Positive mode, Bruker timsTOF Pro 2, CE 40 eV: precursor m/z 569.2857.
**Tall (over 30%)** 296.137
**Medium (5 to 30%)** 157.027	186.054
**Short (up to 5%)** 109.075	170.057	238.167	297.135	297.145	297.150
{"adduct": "[2M+Na]+", "formula": "C15H19N3O2", "precursor_ion": "C30H38N6NaO4+", "smiles": "CCn1cc(CN(C)Cc2ccccc2C(=O)O)cn1", "name": "2-({[(1-ethyl-1H-pyrazol-4-yl)methyl](methyl)amino}methyl)benzoic acid"}
